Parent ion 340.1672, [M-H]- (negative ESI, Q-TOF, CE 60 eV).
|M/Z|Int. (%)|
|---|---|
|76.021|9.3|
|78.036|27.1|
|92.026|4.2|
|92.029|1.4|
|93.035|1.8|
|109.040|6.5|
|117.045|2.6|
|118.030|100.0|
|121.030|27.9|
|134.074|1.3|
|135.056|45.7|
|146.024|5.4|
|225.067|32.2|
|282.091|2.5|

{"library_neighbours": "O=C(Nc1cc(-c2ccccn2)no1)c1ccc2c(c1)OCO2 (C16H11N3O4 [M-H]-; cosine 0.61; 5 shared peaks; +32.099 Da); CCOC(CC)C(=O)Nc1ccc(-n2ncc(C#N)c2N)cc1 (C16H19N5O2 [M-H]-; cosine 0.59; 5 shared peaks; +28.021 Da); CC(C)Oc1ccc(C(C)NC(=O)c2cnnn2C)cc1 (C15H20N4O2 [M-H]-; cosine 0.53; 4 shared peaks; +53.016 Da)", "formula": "C19H23N3O3", "groups": "amide; benzene ring; pyridine", "name": "N2-methyl-N5-{1-[4-(propan-2-yloxy)phenyl]ethyl}pyridine-2,5-dicarboxamide", "smiles": "N(C(=O)c1ccc(C(=O)NC)nc1)C(C)c1ccc(OC(C)C)cc1"}
